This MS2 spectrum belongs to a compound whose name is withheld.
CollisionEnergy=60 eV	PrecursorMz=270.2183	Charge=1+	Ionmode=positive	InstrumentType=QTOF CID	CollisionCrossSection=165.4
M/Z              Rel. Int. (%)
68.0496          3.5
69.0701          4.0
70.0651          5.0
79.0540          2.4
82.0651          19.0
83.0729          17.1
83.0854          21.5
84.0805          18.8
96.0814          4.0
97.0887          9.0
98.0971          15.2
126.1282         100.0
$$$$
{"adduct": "[M+H]+", "formula": "C14H27N3O2", "smiles": "N1(CC(=O)N(CC)CC(=O)NC)CCCC(CC)C1"}
